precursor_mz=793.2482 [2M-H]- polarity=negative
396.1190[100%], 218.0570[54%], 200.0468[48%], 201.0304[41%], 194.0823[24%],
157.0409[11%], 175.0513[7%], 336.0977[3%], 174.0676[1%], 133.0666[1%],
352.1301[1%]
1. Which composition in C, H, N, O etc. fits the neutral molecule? C20H19N3O6
2. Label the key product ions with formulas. 396.1190 C20H18N3O6-; 336.0977 C18H14N3O4-; 218.0570 C10H8N3O3-; 201.0304 C10H5N2O3-; 200.0468 C10H6N3O2-; 194.0823 C10H12NO3-; 175.0513 C9H7N2O2-; 157.0409 C9H5N2O-
3. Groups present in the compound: carboxylic acid, amide, methoxy, benzene ring, pyrimidine
4. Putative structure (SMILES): COc1ccc(C(CC(=O)O)NC(=O)Cn2c(=O)[nH]c3ccccc3c2=O)cc1
5. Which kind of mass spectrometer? Bruker timsTOF Pro 2
6. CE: 60 eV
7. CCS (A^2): 264.0
